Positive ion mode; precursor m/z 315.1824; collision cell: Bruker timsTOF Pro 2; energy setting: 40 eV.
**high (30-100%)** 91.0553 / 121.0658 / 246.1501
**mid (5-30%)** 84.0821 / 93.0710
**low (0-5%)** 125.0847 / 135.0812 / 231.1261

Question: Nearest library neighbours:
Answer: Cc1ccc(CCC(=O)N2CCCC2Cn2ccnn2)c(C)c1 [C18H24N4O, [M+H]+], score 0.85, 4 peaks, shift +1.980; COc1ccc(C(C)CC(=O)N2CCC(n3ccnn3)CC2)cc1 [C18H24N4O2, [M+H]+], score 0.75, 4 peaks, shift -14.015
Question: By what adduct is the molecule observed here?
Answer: [M+H]+
Question: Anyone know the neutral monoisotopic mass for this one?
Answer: 314.1743
Question: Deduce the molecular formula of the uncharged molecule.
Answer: C17H22N4O2
Question: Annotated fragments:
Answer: 246.1501 C15H20NO2+, 231.1261 C12H15N4O+, 121.0658 C8H9O+, 93.0710 C7H9+, 91.0553 C7H7+, 84.0821 C5H10N+
Question: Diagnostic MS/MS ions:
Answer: 91.0553 = benzyl/tropylium
Question: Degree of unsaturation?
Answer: 9
Question: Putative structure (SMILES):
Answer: COc1ccccc1CCC(=O)N1CCCC1Cn1ccnn1
